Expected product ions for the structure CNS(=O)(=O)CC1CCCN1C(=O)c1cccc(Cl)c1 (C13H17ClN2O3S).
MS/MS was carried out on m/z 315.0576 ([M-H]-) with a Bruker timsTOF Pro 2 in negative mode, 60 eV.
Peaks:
63.963 999
64.971 189
92.989 230
93.997 170
